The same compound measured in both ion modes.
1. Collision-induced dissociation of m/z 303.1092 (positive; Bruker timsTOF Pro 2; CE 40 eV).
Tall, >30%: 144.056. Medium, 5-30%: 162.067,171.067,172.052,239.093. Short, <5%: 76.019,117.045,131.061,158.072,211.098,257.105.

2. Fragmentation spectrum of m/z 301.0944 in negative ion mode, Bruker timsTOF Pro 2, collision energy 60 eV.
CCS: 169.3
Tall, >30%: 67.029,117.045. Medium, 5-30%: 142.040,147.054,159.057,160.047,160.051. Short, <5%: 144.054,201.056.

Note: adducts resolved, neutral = 302.1019 from 303.1092 as [M+H]+; 302.1017 from 301.0944 as [M-H]-.
Elemental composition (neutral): C14H14N4O4. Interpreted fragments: from the [M+H]+ precursor, 257.105 C13H13N4O2+; 239.093 C13H11N4O+; 172.052 C9H6N3O+; 171.067 C9H7N4+; 144.056 C8H6N3+. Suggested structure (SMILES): O=C(NC1CCOC1C(=O)O)c1cc(-n2cccn2)ccn1.
